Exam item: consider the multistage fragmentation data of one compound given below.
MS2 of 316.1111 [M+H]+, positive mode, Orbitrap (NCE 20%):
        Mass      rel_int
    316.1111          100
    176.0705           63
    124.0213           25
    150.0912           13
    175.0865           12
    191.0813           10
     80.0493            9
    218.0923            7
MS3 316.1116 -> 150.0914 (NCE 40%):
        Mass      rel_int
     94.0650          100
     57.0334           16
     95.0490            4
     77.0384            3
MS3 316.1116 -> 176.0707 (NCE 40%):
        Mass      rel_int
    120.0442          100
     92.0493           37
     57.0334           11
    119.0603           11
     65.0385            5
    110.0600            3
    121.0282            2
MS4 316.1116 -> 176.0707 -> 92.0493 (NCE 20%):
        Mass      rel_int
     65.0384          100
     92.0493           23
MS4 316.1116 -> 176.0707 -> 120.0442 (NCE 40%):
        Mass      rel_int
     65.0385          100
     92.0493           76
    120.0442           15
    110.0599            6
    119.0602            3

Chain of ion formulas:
C16H18N3O2S+ -(C7H6N2OS)-> C9H12NO+
C16H18N3O2S+ -(C6H8N2S)-> C10H10NO2+ -(C4H4O2)-> C6H6N+
C16H18N3O2S+ -(C6H8N2S)-> C10H10NO2+ -(C3H4O)-> C7H6NO+
Formula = C16H17N3O2S
Smiles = c1(C=NNC(=O)c2ccc(NC(=O)CC)cc2)sccc1C
